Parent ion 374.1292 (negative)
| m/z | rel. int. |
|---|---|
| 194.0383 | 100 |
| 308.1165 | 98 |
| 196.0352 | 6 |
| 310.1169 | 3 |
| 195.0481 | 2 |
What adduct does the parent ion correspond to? [M+HCOO]-. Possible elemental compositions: C15H21ClFN3O2 (+1.1 ppm), C14H21FN3O3P (+1.6 ppm), C11H23NO10 (-3.6 ppm), C11H19F4N5S (+3.9 ppm), C12H25ClFN3O2S (-9.1 ppm); 42 CHNOPSFCl formulas within 10 ppm. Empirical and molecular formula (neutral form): C15H21ClFN3O2. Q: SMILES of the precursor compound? CN(C)C(=O)NCCNC(=O)C(C)(C)c1ccc(Cl)cc1F. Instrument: Bruker timsTOF Pro 2. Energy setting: 20 eV. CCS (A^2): 181.7.
